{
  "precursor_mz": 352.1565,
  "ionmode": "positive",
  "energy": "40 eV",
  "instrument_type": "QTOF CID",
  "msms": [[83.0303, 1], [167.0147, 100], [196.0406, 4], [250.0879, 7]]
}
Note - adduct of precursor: [M+H]+. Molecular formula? C18H22FNO5. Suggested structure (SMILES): Fc1cc(C(=O)O)ccc1C(=O)N1CCC(OCC2CCOC2)CC1. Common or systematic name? 3-fluoro-4-{4-[(oxolan-3-yl)methoxy]piperidine-1-carbonyl}benzoic acid.
